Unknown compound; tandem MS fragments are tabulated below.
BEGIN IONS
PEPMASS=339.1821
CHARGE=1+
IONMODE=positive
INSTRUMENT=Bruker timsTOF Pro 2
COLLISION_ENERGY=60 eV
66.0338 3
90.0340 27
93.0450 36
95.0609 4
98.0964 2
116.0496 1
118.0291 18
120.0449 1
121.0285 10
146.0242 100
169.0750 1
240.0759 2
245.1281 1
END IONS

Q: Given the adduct [M+H]+, what is the neutral mass? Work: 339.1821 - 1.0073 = 338.1748 Da.
formula_candidates=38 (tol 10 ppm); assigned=C19H22N4O2; error=+1.6 ppm; rdbe=11
How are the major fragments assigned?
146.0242 C8H4NO2+, loss of C11H19N3
118.0291 C7H4NO+, loss of C12H19N3O
95.0609 C5H7N2+, loss of C14H16N2O2
93.0450 C5H5N2+, loss of C14H18N2O2
90.0340 C6H4N+, loss of C13H19N3O2
Which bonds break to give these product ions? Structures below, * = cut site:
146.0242 *C(=O)Nc1ccc(C(*)=O)cc1
95.0609 *c1ccnc(C)n1
93.0450 *c1ccnc(C)n1
90.0340 *Nc1ccc(*)cc1
Solution: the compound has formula C19H22N4O2 and SMILES Cc1nccc(C(=O)Nc2ccc(C(=O)N3CCCCCC3)cc2)n1.
